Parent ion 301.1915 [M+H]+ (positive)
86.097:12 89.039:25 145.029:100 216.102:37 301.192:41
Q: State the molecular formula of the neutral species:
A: C18H24N2O2
Q: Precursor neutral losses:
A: C5H11N (piperidine) to 216.102
Q: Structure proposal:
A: CC(C)(CNC(=O)c1cc2ccccc2o1)N1CCCCC1
Q: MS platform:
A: Bruker timsTOF Pro 2
Q: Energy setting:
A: stepped 20/40/60 eV
Q: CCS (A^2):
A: 175.1
